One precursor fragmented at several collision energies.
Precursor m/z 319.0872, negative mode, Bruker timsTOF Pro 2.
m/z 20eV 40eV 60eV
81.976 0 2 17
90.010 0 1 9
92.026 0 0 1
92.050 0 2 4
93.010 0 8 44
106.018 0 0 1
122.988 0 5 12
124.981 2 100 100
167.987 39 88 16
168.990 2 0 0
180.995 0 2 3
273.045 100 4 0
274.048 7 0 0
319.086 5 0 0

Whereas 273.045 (C12H9N4O2S-) is the most intense fragment under gentle conditions, 124.981 (C4HN2OS-) prevails under harsh ones.
{"adduct": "[M-H]-", "fragments": "273.045 C12H9N4O2S-; 167.987 C5H2N3O2S-; 124.981 C4HN2OS-; 81.976 C3NS-", "formula": "C14H16N4O3S", "smiles": "CCOC(=O)Nc1scnc1C(=O)NCCc1cccnc1", "name": "ethyl N-(4-{[2-(pyridin-3-yl)ethyl]carbamoyl}-1,3-thiazol-5-yl)carbamate"}
